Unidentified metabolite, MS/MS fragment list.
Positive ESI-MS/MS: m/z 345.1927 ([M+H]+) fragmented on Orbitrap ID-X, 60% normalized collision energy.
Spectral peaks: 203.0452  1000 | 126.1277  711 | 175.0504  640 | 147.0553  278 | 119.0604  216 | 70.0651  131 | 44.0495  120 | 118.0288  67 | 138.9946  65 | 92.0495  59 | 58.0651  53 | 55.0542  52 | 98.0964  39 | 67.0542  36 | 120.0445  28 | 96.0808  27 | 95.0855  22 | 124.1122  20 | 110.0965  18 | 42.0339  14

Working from [M+H]+: M = 345.1927 - 1.0073 = 344.1854 Da.
Against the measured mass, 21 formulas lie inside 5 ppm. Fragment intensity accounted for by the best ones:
C10H26ClFN8O2 +0.9 ppm, 77%
C9H26FN8O3P +1.4 ppm, 80%
C18H24N4O3 +1.7 ppm, 98%
Given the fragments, C18H24N4O3 is the most plausible formula (+1.7 ppm; RDBE 9).
Top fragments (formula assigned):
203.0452 C10H7N2O3+, loss of C8H18N2
175.0504 C9H7N2O2+, loss of C9H18N2O
147.0553 C8H7N2O+, loss of C10H18N2O2
126.1277 C8H16N+, loss of C10H9N3O3
119.0604 C7H7N2+, loss of C11H18N2O3
This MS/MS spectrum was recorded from CN1CCC(CCNC(=O)c2ccc3c(c2)NC(=O)CNC3=O)CC1, which has the formula C18H24N4O3.
